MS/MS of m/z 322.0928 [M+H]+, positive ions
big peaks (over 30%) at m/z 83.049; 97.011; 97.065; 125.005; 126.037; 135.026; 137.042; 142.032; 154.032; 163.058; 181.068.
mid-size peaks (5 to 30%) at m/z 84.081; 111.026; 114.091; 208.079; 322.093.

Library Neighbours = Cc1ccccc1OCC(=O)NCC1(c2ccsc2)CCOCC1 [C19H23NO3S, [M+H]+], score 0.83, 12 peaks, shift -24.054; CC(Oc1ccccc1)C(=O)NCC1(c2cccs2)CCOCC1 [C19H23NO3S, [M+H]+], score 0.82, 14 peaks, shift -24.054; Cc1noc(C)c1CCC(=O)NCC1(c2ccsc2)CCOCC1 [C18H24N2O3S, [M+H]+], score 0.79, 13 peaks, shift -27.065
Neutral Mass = 321.0857
Candidate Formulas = C13H15ClF3N3O (-0.2 ppm), C12H15F3N3O2P (+0.4 ppm), C16H19NO2S2 (-0.6 ppm), C11H20ClN5S2 (+2.0 ppm), C9H22ClFN3O2PS (+3.8 ppm); 31 CHNOPSFCl formulas within 5 ppm
Formula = C16H19NO2S2
Fragments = 163.058 C10H11S+; 142.032 C6H8NOS+; 126.037 C6H8NS+; 125.005 C6H5OS+; 97.011 C5H5S+
Smiles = O=C(Cc1cccs1)NCC1(c2cccs2)CCOCC1
Instrument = Orbitrap ID-X
Collision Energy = NCE 30
